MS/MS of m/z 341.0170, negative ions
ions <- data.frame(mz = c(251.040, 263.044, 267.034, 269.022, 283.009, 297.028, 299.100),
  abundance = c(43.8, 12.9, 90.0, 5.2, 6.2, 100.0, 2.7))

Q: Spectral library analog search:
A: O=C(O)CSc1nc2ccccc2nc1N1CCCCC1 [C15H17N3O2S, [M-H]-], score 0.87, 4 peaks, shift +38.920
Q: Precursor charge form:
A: [M-H]-
Q: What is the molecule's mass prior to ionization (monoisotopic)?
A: 342.0245
Q: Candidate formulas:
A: C13H9F6O2P (-0.5 ppm), C15H10N4O2S2 (-0.7 ppm), C17H5F3N2O3 (-2.8 ppm); 139 CHNOPSFCl formulas within 10 ppm
Q: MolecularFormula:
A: C15H10N4O2S2
Q: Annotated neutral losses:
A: CO2 (carbon dioxide) to 297.028
Q: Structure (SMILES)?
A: O=C(O)CSc1nc2ccccc2c2nc(-c3ccsc3)nn12
Q: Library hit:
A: 2-{[2-(thiophen-3-yl)-[1,2,4]triazolo[1,5-c]quinazolin-5-yl]sulfanyl}acetic acid
Q: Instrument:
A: Bruker timsTOF Pro 2
Q: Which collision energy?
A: 20 eV
Q: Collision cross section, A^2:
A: 247.6
